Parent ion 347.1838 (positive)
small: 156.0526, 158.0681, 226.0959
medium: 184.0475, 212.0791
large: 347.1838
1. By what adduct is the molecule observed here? [M+Na]+
2. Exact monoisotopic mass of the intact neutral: 324.1950
3. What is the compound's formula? C19H24N4O
4. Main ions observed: 212.0791 C10H11N3NaO+, 184.0475 C8H7N3NaO+
5. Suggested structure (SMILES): CCC(Nc1ccc(C)cc1C)C(=O)NN=Cc1cccc(C)n1
6. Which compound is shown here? 2-(2,4-dimethylanilino)-N'-[(6-methyl-2-pyridinyl)methylene]butanohydrazide
7. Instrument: Orbitrap ID-X
8. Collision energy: NCE 20/45/60 merged
